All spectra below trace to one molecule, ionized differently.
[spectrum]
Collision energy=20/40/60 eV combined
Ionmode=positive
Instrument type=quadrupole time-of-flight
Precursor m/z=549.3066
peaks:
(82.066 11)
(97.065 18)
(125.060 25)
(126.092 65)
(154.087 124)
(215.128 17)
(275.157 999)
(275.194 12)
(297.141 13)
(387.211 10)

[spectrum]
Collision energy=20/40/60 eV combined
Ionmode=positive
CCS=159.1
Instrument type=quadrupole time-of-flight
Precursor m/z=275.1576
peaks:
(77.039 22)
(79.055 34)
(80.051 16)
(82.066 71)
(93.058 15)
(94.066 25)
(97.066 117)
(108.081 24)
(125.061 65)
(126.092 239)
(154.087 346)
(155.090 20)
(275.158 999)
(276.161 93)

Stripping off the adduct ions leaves 274.1497 from 549.3066 as [2M+H]+; 274.1503 from 275.1576 as [M+H]+.
Molecular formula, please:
C13H20F2N2O2
Q: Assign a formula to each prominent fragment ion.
from the [2M+H]+ precursor, 275.157 C13H21F2N2O2+; 126.092 C7H12NO+
Give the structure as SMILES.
O=C(N1CCCC(F)(F)C1)C12CNCC1CCOC2
